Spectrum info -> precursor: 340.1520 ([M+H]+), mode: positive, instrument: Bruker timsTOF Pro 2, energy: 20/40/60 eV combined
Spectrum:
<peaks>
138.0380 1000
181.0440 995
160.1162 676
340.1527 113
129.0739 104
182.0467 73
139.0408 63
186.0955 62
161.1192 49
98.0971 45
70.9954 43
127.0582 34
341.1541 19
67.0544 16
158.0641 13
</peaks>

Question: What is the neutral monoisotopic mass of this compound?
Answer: 339.1439
Question: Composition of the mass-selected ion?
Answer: C16H26N3OS2+
Question: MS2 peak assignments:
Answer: 181.0440 C8H9N2OS+; 160.1162 C8H18NS+; 138.0380 C7H8NS+
Question: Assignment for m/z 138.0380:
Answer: C7H8NS+
Question: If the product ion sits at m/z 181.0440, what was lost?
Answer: C8H17NS
Question: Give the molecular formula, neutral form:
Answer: C16H25N3OS2
Question: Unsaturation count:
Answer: 6
Question: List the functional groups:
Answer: urea, thioether, thiazole
Question: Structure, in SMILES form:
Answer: CCSC1CCC(N(C)C(=O)NCc2csc(C3CC3)n2)C1
